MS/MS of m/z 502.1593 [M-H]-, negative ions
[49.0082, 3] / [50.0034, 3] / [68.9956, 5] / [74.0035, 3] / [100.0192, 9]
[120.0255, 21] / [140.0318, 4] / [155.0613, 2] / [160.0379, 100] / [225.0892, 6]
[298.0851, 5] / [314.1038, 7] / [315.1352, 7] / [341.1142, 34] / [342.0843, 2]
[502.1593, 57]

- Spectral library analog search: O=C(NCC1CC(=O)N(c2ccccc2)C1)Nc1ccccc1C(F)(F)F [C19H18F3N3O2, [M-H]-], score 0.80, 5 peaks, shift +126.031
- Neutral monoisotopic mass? 503.1681
- Anyone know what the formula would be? C26H20F3N7O
- What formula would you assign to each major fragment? 315.1352 C18H15N6-; 314.1038 C18H12N5O-; 225.0892 C11H9N6-; 160.0379 C7H5F3N-; 140.0318 C7H4F2N-; 120.0255 C7H3FN-; 100.0192 C7H2N-; 68.9956 CF3-
- Class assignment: Benzene and substituted derivatives / Anilides
- Proposed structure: Cc1ccc(C(=O)Nc2cccc(C(F)(F)F)c2)cc1Nc1nc(-c2cccnc2)nc2c1cnn2C
- Name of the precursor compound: NVP-BHG712
- Which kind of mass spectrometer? Orbitrap ID-X, MSn scans merged into one pseudo-MS2
- Which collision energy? stepped or merged NCE 20/40/45/60
